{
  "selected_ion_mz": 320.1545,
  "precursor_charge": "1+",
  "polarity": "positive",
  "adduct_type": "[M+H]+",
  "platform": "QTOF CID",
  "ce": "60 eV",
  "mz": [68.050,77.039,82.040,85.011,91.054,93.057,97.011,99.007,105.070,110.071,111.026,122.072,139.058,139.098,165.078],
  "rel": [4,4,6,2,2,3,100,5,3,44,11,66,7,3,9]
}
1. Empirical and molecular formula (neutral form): C15H21N5OS
2. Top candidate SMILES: n1nc(CNC(=O)NC(c2cccs2)C(C)C)n2c1CCC2
